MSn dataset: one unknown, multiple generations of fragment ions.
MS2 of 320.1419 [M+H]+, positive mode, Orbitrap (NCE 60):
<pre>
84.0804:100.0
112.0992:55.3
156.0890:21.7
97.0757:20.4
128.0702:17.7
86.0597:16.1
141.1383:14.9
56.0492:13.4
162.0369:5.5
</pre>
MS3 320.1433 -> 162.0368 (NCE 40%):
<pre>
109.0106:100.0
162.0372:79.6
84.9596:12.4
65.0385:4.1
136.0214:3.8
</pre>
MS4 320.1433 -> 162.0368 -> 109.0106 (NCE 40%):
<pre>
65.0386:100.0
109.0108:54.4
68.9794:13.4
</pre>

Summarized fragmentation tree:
C16H22N3O2S+ -(C7H14N2O2)-> C9H8NS+ -(C3H3N)-> C6H5S+
Formula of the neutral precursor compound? C16H21N3O2S. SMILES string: N1(C(C)c2nc3ccccc3s2)CCN(CCC(=O)O)CC1.
